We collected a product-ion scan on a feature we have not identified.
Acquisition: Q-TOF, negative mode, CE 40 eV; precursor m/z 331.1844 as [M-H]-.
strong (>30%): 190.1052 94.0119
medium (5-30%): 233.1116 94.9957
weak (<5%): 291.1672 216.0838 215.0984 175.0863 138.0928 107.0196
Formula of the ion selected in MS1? C16H25F2N2O3-
Determine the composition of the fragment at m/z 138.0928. C8H12NO-
Mass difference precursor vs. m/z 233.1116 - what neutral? C6H10O
Molecular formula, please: C16H26F2N2O3
Which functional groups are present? amide, alcohol
Identify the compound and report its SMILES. NC(=O)CC1CCCN(C(=O)C(F)(F)C2(O)CCCCC2)CC1
